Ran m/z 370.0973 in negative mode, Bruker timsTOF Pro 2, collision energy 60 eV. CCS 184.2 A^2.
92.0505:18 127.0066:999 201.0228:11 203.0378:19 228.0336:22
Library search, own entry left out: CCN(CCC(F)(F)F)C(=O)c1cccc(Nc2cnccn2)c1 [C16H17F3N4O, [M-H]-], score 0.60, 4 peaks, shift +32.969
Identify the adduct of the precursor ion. [M-H]-
Neutral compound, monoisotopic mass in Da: 371.1037
Which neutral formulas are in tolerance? C12H18ClN9OS (+0.6 ppm), C19H18ClN3O3 (+2.4 ppm), C13H18F4N3O3P (+6.4 ppm); 114 CHNOPSFCl formulas within 10 ppm
From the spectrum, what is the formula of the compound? C19H18ClN3O3
Label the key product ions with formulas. 127.0066 C5H4ClN2-
DBE: 12
Moieties: amide, benzene ring, pyridine, aryl chloride
Identify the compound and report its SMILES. O=C(Nc1ccc(Cl)cn1)c1ccccc1NC(=O)C1CC2CCC1O2
Best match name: (1S,2R,4R)-N-{2-[(5-chloropyridin-2-yl)carbamoyl]phenyl}-7-oxabicyclo[2.2.1]heptane-2-carboxamide
